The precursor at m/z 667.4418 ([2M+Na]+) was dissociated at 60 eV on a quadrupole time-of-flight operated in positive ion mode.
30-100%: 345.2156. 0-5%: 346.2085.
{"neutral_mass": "322.2256", "formula": "C18H30N2O3", "rdbe": "5"}
